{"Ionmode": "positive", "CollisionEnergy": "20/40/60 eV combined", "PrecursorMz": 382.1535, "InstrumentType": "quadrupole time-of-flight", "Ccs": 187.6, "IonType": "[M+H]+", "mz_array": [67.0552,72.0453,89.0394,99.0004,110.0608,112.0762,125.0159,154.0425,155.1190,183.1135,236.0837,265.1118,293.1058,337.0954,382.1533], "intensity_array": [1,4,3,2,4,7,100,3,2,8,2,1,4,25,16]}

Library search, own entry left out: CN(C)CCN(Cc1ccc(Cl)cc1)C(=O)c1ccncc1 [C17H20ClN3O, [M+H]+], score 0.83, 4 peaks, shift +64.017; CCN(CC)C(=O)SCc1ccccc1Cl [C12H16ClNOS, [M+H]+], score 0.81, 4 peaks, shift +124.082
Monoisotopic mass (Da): 381.1455
Formula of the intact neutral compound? C18H24ClN3O4
Main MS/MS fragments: 337.0954 C16H18ClN2O4+, 293.1058 C15H18ClN2O2+, 183.1135 C9H15N2O2+, 125.0159 C7H6Cl+, 112.0762 C6H10NO+, 110.0608 C6H8NO+, 72.0453 C3H6NO+
Substructures: carboxylic acid, amide, urea, benzene ring, piperidine, aryl chloride
Putative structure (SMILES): CN(C)C(=O)N1CCC(C(=O)N(CC(=O)O)Cc2ccc(Cl)cc2)CC1
What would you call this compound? 2-{N-[(4-chlorophenyl)methyl]-1-[1-(dimethylcarbamoyl)piperidin-4-yl]formamido}acetic acid
